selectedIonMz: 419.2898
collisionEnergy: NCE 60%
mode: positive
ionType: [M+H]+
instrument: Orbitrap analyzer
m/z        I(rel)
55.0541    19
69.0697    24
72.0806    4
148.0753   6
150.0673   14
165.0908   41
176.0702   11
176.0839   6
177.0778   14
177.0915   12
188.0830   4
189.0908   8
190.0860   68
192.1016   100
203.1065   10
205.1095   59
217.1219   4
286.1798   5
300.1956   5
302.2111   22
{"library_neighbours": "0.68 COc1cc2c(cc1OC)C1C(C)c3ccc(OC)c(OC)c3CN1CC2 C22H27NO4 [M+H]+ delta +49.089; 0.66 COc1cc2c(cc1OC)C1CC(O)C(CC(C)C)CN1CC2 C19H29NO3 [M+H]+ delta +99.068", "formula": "C24H38N2O4", "precursor_ion": "C24H39N2O4+", "fragments": "302.2111 C19H28NO2+, 205.1095 C12H15NO2+, 192.1016 C11H14NO2+, 190.0860 C11H12NO2+, 165.0908 C10H13O2+, 150.0673 C9H10O2+, 69.0697 C5H9+, 55.0541 C4H7+", "class": "Carboxylic acids and derivatives", "smiles": "COc1cc2c(cc1OC)C1CC(OC(=O)C(N)C(C)C)C(CC(C)C)CN1CC2", "name": "Valbenazine"}
